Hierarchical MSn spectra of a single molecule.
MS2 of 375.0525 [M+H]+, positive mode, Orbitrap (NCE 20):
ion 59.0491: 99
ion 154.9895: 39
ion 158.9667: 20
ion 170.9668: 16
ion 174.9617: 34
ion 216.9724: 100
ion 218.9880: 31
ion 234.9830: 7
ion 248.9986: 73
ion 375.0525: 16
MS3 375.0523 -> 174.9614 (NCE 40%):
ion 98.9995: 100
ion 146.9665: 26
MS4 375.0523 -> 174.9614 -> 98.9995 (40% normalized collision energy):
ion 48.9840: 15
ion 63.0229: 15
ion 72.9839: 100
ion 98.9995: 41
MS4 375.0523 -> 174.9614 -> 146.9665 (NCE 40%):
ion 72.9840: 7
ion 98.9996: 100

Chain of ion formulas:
C13H16ClN4O5S+ -(C7H12N4O3)-> C6H4ClO2S+ -(CO2S)-> C5H4Cl+
C13H16ClN4O5S+ -(C7H12N4O3)-> C6H4ClO2S+ -(CO)-> C5H4ClOS+
{"formula": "C13H15ClN4O5S", "smiles": "COCCOc1ccc(Cl)cc1S(=O)(=O)NC(=O)Cn1cncn1"}
